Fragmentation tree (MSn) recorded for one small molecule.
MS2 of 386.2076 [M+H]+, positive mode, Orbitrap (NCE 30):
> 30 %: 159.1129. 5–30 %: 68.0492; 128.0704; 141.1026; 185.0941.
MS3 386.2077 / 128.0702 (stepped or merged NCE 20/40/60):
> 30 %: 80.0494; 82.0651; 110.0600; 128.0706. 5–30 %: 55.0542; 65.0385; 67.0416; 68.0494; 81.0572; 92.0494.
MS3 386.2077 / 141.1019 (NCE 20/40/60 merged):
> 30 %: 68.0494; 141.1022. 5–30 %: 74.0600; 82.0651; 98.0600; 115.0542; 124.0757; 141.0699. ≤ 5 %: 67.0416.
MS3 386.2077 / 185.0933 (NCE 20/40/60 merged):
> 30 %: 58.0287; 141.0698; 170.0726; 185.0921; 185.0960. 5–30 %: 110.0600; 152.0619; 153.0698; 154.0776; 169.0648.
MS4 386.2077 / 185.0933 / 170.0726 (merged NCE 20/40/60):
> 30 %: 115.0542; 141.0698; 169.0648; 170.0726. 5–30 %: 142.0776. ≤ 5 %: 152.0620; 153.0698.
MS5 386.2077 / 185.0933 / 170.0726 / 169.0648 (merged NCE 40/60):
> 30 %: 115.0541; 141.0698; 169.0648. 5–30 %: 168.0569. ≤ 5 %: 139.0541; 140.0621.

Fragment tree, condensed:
C21H28N3O4+, minus C15H18N2O2 gives C6H10NO2+
C21H28N3O4+, minus C14H15NO3 gives C7H13N2O+
C21H28N3O4+, minus C13H15NO gives C8H13N2O3+
1. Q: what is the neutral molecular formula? C21H27N3O4
2. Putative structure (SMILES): C(=O)(NCCc1ccc(OC)c2ccccc12)N1CC(O)C(CC(=O)NC)C1
